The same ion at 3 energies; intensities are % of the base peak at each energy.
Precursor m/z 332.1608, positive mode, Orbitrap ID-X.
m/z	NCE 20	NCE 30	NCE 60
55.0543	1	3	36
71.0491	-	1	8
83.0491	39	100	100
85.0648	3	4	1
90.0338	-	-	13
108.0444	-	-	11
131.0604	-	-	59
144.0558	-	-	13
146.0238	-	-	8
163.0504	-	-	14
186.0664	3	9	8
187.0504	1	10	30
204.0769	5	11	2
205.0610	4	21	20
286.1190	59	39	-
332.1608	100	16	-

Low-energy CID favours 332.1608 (C17H22N3O4+), whereas high-energy CID favours 83.0491 (C5H7O+).
Q: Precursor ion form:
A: [M+H]+
Q: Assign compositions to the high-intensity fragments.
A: 286.1190 C15H16N3O3+; 204.0769 C10H10N3O2+; 187.0504 C10H7N2O2+; 144.0558 C8H6N3+; 131.0604 C8H7N2+; 108.0444 C6H6NO+; 90.0338 C6H4N+; 83.0491 C5H7O+
Q: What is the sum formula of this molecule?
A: C17H21N3O4
Q: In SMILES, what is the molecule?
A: O1CCC(NC(=O)c2cccn3c(=O)cc(C)nc23)C(OCC)C1
